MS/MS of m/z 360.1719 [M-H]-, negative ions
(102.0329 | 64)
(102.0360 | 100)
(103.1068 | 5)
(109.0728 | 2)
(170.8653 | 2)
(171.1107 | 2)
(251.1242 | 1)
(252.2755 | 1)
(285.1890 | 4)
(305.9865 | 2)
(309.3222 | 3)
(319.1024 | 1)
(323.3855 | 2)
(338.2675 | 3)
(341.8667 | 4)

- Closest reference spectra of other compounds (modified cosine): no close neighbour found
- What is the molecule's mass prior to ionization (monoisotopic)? 361.1790
- From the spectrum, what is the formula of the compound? C22H23N3O2
- What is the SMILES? C=CCN(Cc1cccc(C#N)c1)C(=O)NC1CC(C)Oc2ccccc21
- Instrument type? Bruker timsTOF Pro 2
- Energy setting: 60 eV
- Collision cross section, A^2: 208.7
